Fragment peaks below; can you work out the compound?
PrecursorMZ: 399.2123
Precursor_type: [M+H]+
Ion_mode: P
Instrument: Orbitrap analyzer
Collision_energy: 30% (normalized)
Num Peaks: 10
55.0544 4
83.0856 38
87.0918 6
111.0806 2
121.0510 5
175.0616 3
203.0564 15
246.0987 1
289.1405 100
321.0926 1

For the [M+H]+ case the neutral comes to 399.2123 - 1.0073 = 398.2050 Da.
The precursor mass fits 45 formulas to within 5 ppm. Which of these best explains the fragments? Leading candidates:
C14H27N10O2P -1.5 ppm, 99%
C15H27ClN10O -1.9 ppm, 99%
C20H34N2O2S2 -2.9 ppm, 97%
C20H26N6O3 -4.1 ppm, 99%
Result: C20H26N6O3 (-4.1 ppm, RDBE 11). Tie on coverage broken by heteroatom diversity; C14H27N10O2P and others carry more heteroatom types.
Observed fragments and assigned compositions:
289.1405 C13H17N6O2+, loss of C7H10O
203.0564 C9H7N4O2+, loss of C11H20N2O
121.0510 C5H5N4+, loss of C15H22N2O3
87.0918 C4H11N2+, loss of C16H16N4O3
83.0856 C6H11+, loss of C14H16N6O3
55.0544 C4H7+, loss of C16H20N6O3
Rough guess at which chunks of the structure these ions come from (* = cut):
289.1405 *N1CCN(C(=O)CCc2nc(-c3ncccn3)no2)CC1
203.0564 *C(=O)CCc1nc(-c2ncccn2)no1
87.0918 *N1CCN(*)CC1
83.0856 *C1CCCCC1
What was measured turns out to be O=C(CCc1nc(-c2ncccn2)no1)N1CCN(C(=O)C2CCCCC2)CC1, i.e. C20H26N6O3.
